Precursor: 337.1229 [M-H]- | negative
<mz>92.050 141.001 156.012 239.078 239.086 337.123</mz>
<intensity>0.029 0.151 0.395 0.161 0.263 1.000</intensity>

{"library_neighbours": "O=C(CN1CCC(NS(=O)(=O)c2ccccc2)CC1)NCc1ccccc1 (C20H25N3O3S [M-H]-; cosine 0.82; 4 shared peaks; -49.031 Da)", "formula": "C16H22N2O4S", "smiles": "O=C(C1CCCO1)N1CCCC(NS(=O)(=O)c2ccccc2)C1", "instrument": "Bruker timsTOF Pro 2", "collision_energy": "20/40/60 eV combined", "ccs": "178.2"}
